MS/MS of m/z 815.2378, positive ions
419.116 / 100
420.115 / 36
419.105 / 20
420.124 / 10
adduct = [2M+Na]+
formula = C20H20N4O3S
instrument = Bruker timsTOF Pro 2
collision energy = 20 eV
ccs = 268.2
